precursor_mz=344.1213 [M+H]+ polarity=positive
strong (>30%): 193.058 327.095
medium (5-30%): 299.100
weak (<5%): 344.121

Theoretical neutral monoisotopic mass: 343.1132. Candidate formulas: C11H15F2N9S (+0.3 ppm), C13H27ClNO3PS (+0.7 ppm), C18H15F2N3O2 (+2.3 ppm), C15H19ClF5N (+4.1 ppm); 69 CHNOPSFCl formulas within 10 ppm. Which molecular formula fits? C18H15F2N3O2. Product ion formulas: 327.095 C18H13F2N2O2+, 299.100 C17H13F2N2O+, 193.058 C10H7F2N2+. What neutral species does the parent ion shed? H3N (ammonia) to 327.095; CH3NO (formamide (or NH3 + CO)) to 299.100. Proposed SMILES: NC(=O)Cc1cccc(OCc2ccn(-c3c(F)cccc3F)n2)c1. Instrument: Bruker timsTOF Pro 2. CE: 20 eV. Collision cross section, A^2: 170.6.
